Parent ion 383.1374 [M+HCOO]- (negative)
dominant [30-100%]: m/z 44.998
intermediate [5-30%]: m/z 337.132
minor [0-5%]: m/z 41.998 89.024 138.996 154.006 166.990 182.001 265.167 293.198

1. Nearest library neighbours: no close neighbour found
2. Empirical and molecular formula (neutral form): C17H23ClN2O3
3. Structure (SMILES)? CC(C)N(C(=O)COc1ccc(Cl)cc1C(N)=O)C1CCCC1
4. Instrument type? Orbitrap ID-X, MSn scans merged into one pseudo-MS2
5. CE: stepped or merged NCE 15/20/40/60
